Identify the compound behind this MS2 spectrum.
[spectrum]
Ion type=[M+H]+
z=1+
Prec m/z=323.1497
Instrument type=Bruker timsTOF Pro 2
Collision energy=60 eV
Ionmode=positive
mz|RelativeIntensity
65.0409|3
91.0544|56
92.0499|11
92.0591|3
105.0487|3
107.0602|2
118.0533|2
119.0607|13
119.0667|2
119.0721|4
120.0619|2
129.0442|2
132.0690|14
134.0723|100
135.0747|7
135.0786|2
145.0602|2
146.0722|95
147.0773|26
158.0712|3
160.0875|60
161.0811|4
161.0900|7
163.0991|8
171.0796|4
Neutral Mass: 322.1430
Fragments: 163.0991 C8H11N4+, 161.0811 C8H9N4+, 160.0875 C9H10N3+, 146.0722 C8H8N3+, 132.0690 C8H8N2+, 119.0607 C7H7N2+, 92.0499 C6H6N+, 91.0544 C7H7+
Formula: C18H18N4O2
Rdbe: 12
Smiles: CC(=O)Nc1cccc(NCc2noc(Cc3ccccc3)n2)c1
Name: N-(3-{[(5-benzyl-1,2,4-oxadiazol-3-yl)methyl]amino}phenyl)acetamide
